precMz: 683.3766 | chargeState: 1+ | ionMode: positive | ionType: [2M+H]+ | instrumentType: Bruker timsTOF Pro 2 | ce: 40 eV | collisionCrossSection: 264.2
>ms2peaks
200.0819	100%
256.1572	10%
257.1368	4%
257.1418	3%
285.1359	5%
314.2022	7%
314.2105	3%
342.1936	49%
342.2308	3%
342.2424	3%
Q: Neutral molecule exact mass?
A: 341.1852
Q: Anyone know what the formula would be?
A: C18H23N5O2
Q: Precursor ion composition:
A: C36H47N10O4+
Q: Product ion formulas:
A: 342.1936 C18H24N5O2+; 256.1572 C14H18N5+; 200.0819 C11H10N3O+
Q: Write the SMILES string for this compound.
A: c1c(Nc2cccc(C(=O)N3CCN(C)C(=O)C3(C)C)c2)cnn1C
